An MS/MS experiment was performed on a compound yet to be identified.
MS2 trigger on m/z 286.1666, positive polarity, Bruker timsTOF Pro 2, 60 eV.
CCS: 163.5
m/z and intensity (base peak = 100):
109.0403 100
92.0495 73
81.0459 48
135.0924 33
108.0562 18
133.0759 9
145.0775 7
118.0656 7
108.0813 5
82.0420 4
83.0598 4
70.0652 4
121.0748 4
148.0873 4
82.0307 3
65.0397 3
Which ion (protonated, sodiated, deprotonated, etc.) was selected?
[M+H]+
Elemental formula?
C15H19N5O
Proposed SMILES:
Cc1ccnc(N2CCN(C(=O)c3c[nH]c(C)n3)CC2)c1
Identity:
1-(2-methyl-1H-imidazole-4-carbonyl)-4-(4-methylpyridin-2-yl)piperazine
